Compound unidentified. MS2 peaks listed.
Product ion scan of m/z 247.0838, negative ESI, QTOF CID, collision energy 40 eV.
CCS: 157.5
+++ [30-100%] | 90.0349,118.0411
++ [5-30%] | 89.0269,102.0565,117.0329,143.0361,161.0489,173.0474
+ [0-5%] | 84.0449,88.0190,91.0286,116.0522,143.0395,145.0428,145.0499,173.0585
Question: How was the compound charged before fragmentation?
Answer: [M-H]-
Question: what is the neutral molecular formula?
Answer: C11H12N4O3
Question: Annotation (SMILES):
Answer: c12ccc(C(=O)NCCCC(=O)O)cc1nn[nH]2
